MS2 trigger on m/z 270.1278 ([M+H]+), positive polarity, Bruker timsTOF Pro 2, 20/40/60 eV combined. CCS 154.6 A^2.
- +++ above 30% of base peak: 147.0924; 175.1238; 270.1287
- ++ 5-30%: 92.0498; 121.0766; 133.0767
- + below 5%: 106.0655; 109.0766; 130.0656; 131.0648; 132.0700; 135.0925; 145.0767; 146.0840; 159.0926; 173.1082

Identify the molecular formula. C12H19N3O2S
Propose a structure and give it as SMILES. Cc1cccc(N2CCCC(NS(C)(=O)=O)C2)n1
